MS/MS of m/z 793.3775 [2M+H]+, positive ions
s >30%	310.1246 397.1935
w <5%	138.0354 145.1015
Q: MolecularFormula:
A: C23H25FN2O3
Q: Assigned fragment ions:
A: 145.1015 C11H13+
Q: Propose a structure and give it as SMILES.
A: CC1(C(=O)Nc2ccc(C(=O)N3CCOCC3)c(F)c2)CCCc2ccccc21
Q: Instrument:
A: Bruker timsTOF Pro 2
Q: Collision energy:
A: 20/40/60 eV combined
Q: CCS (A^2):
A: 281.7
